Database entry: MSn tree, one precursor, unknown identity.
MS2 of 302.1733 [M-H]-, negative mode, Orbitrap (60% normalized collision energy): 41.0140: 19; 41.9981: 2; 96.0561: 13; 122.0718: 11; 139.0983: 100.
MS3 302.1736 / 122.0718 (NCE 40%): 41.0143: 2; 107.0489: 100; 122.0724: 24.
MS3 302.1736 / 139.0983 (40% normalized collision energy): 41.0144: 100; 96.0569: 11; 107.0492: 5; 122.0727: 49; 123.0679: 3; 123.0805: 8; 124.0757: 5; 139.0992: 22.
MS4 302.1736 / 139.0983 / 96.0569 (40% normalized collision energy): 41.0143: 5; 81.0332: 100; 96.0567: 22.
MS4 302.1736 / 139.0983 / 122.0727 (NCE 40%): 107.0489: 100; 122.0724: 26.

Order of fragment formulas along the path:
C14H20N7O-, minus C8H12N4O gives C6H8N3-
C14H20N7O-, minus C8H9N3O gives C6H11N4-, minus C2H5N gives C4H6N3-
C14H20N7O-, minus C8H9N3O gives C6H11N4-, minus H3N gives C6H8N3-
- Which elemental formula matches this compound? C14H21N7O
- Structure, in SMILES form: c1n[nH]c2c1CCCC2NC(=O)NC(C)c1n[nH]c(CC)n1
